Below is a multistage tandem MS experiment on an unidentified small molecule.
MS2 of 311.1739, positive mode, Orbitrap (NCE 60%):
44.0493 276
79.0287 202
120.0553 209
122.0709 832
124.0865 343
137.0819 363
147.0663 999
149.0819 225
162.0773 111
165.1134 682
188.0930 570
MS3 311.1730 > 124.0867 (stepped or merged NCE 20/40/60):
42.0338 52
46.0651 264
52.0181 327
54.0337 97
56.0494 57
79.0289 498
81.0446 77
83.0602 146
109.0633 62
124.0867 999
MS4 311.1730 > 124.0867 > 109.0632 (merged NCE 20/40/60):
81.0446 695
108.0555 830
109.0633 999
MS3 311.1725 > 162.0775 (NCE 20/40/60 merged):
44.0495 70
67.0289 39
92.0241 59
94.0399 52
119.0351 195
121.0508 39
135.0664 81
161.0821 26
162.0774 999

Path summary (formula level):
C15H19N8+ -(C9H9N5)-> C6H10N3+ -(CH3)-> C5H7N3+
C15H19N8+ -(C8H11N3)-> C7H8N5+
adduct	[M+H]+
formula	C15H18N8
smiles	CN(C)c1ccc(N2CCN(c3nccnc3C#N)CC2)nn1
